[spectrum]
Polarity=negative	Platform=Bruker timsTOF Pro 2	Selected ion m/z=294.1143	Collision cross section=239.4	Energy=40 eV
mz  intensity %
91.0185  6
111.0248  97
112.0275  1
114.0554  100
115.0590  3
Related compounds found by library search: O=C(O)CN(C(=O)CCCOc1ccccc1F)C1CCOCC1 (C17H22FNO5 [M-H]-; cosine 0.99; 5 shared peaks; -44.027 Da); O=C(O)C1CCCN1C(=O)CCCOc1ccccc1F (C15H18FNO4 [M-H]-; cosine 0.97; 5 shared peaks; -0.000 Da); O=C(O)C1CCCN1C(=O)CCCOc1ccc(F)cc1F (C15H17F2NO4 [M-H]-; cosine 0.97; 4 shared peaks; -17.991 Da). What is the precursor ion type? [M-H]-. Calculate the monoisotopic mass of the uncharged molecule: 295.1220. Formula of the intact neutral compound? C15H18FNO4. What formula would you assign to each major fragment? 114.0554 C5H8NO2-, 111.0248 C6H4FO-, 91.0185 C6H3O-. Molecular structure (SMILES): c1ccc(OCCCC(=O)N2CCCC2C(=O)O)cc1F. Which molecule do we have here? 1-[4-(3-fluorophenoxy)butanoyl]pyrrolidine-2-carboxylic acid.
